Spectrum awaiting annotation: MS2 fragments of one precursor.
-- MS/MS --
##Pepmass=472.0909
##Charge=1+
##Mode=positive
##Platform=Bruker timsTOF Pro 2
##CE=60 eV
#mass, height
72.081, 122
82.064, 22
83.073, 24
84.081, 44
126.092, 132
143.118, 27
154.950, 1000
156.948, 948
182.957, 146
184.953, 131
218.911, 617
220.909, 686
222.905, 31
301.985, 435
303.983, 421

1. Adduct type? [M+H]+
2. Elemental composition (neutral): C19H26BrN3O4S
3. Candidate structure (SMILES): O=C(NCCC(=O)N1CCCC1)C1CCCCN1S(=O)(=O)c1ccc(Br)cc1
